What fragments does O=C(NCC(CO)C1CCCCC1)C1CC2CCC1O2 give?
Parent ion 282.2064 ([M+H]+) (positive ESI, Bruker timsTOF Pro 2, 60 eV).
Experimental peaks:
79.0550(1000) "C6H7+"
77.0394(952) "C6H5+"
81.0343(432) "C5H5O+"
81.0706(406) "C6H9+"
97.0654(102) "C6H9O+"
67.0554(74) "C5H7+"
95.0492(30) "C6H7O+"
95.0865(29) "C7H11+"
69.0703(28) "C5H9+"
83.0493(21) "C5H7O+"
